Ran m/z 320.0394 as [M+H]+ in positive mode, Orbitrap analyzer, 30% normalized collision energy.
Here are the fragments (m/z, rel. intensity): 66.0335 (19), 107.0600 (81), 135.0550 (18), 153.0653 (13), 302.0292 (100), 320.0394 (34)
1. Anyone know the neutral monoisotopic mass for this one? 319.0320
2. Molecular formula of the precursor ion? C14H15BrN3O+
3. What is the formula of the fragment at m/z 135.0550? C7H7N2O+
4. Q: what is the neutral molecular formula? C14H14BrN3O
5. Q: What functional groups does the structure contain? amide, benzene ring, pyrimidine, aryl bromide
6. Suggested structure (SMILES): Cc1cc(NC(=O)c2ncnc(C)c2C)ccc1Br
